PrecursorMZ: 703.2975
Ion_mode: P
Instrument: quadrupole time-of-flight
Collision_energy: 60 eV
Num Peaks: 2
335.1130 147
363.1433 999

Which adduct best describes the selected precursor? [2M+Na]+
Formula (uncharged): C18H20N4O3
Peak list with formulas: 363.1433 C18H20N4NaO3+
Annotated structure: O=C(c1cn(C2COCC2O)nn1)N1CC2(CCC2)c2ccccc21
